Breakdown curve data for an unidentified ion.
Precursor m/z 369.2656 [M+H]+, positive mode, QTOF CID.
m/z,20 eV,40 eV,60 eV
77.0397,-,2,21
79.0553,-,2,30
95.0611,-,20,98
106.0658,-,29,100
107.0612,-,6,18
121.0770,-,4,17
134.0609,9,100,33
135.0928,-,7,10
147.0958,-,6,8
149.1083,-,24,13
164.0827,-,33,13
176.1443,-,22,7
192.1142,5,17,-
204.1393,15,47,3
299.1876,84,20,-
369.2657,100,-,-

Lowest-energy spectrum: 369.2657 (C22H33N4O+) on top. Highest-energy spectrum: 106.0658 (C7H8N+) on top.
Fragments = 299.1876 C17H23N4O+, 204.1393 C13H18NO+, 192.1142 C10H14N3O+, 176.1443 C12H18N+, 164.0827 C8H10N3O+, 149.1083 C9H13N2+, 134.0609 C8H8NO+, 121.0770 C7H9N2+
Formula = C22H32N4O
Smiles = Cc1c(NC(C)C(C)C)cccc1C(=O)N1CCC(c2cnn(C)c2)CC1
